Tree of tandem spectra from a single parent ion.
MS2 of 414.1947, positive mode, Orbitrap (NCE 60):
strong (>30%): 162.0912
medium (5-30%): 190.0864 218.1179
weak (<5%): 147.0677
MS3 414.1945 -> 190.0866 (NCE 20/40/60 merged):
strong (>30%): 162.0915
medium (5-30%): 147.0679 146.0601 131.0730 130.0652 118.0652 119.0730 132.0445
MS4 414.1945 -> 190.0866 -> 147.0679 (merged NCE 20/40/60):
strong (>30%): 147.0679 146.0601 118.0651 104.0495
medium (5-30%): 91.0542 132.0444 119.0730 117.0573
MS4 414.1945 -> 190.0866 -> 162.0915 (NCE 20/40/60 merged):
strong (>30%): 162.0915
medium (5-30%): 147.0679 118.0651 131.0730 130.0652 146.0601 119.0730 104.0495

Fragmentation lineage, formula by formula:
C23H29ClN3O2+ -(C12H17ClN2)-> C11H12NO2+ -(C2H3O)-> C9H9NO+
C23H29ClN3O2+ -(C12H17ClN2)-> C11H12NO2+ -(CO)-> C10H12NO+
Q: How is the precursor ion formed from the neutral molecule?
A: [M+H]+
Q: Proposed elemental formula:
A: C23H28ClN3O2
Q: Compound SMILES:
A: COc1cccc2c1CCC(=O)N2CCCN1CCN(c2cccc(Cl)c2)CC1
